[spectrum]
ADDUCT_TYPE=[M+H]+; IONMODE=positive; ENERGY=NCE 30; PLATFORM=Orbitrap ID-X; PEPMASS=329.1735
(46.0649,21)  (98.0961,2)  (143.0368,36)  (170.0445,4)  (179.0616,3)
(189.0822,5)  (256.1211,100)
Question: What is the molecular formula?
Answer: C15H25ClN4O2
Question: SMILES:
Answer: Cc1nn(CC(=O)NC(CC(C)C)C(=O)N(C)C)c(C)c1Cl
